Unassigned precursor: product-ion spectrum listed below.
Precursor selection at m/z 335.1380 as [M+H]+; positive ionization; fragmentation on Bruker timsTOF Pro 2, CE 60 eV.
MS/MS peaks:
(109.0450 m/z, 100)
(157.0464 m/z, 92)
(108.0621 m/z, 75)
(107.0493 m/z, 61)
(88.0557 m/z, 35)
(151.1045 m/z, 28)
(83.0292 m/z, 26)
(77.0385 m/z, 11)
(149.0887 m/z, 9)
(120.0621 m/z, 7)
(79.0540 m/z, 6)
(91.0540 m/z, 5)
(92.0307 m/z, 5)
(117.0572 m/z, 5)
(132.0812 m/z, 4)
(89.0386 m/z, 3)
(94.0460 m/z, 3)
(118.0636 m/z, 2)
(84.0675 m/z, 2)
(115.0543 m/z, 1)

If [M+H]+ is correct, the neutral compound is 335.1380 - 1.0073 = 334.1307 Da.
Taking C15H18F4N2O2 from the 64 candidates at 10 ppm (+0.8 ppm error, RDBE 6).
My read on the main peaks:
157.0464 C8H7F2O+, loss of C7H12F2N2O
151.1045 C6H13F2N2+, loss of C9H6F2O2
109.0450 C7H6F+, loss of C8H13F3N2O2
108.0621 C4H8F2N+, loss of C11H11F2NO2
107.0493 C7H7O+, loss of C8H12F4N2O
88.0557 C4H7FN+, loss of C11H12F3NO2
83.0292 C5H4F+, loss of C10H15F3N2O2
Portions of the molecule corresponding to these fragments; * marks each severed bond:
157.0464 *Cc1cccc(OC(F)F)c1
151.1045 *N1CCN(CC(F)F)CC1
107.0493 *Cc1cccc(O*)c1
It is 1-[4-(2,2-difluoroethyl)piperazin-1-yl]-2-[3-(difluoromethoxy)phenyl]ethan-1-one, C15H18F4N2O2; SMILES string O=C(Cc1cccc(OC(F)F)c1)N1CCN(CC(F)F)CC1.
